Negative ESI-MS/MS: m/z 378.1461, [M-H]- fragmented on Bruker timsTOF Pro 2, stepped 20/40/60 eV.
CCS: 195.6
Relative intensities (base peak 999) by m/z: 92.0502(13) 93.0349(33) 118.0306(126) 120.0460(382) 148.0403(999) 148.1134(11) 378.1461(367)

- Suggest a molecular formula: C21H21N3O4
- Report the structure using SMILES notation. C1CCC(=O)N1c1cccc(NC(=O)CCN2C(=O)COc3ccccc32)c1
